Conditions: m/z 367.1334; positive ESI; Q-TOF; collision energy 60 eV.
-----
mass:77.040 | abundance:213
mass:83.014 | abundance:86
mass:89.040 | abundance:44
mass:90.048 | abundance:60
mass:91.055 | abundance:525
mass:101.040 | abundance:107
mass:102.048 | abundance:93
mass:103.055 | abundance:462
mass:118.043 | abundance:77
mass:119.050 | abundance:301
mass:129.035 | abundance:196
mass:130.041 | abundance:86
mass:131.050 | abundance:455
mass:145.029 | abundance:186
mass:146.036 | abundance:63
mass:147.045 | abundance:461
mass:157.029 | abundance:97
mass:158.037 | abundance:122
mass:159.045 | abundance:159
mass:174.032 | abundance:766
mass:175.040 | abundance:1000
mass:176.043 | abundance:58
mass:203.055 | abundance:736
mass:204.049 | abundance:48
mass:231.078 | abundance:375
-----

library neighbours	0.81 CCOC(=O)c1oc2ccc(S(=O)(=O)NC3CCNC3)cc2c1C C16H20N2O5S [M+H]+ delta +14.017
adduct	[M+H]+
neutral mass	366.1249
candidate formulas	C14H20F6O4 (-1.2 ppm), C17H22N2O5S (+3.2 ppm), C20H27ClS2 (+5.1 ppm); 109 CHNOPSFCl formulas within 10 ppm
formula	C17H22N2O5S
name	ethyl 5-[(3-aminopiperidin-1-yl)sulfonyl]-3-methyl-1-benzofuran-2-carboxylate
smiles	CCOC(=O)c1oc2ccc(S(=O)(=O)N3CCCC(N)C3)cc2c1C
